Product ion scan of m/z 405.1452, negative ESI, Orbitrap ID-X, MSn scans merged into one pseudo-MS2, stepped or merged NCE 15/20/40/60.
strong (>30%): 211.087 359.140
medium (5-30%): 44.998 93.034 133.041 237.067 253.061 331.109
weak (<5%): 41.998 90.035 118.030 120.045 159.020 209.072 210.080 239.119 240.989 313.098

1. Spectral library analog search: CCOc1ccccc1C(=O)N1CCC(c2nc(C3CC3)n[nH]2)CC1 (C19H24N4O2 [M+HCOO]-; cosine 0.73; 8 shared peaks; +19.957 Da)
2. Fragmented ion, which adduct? [M+HCOO]-
3. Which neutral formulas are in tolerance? C9H23Cl2FN10 (+0.5 ppm), C19H24ClF3O (+0.6 ppm), C14H24N4O5S (+0.7 ppm), C22H20N2O3 (-1.1 ppm), C16H31Cl2FOS (+3.7 ppm); 44 CHNOPSFCl formulas within 5 ppm
4. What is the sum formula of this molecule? C22H20N2O3
5. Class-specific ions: 41.998 = cyanate
6. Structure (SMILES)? c1ccc(C(=O)Nc2cccc(NC(=O)c3ccccc3OCC)c2)cc1
